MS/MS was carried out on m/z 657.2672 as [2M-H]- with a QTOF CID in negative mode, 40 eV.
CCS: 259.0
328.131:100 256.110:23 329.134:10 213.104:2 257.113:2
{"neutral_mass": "329.1376", "formula": "C17H19N3O4", "precursor_ion": "C34H37N6O8-", "smiles": "Cc1ccc(C(=O)Nc2ccc(C(=O)NCCC(=O)O)cc2)n1C"}
